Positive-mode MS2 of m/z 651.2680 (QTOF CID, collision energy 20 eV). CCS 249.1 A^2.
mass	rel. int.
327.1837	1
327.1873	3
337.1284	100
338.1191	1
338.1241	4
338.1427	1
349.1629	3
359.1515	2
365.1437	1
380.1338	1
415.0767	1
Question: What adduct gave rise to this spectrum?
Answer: [2M+Na]+
Question: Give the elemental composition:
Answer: C16H18N4O3
